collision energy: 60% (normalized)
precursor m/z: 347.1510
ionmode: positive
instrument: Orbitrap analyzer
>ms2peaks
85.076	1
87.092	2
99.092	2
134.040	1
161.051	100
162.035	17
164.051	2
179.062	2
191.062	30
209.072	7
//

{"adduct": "[M+H]+", "neutral_mass": "346.1441", "formula": "C17H19FN4O3", "smiles": "CC(=O)N1CCN(C(=O)Cn2cnc3cc(F)c(C)cc3c2=O)CC1"}
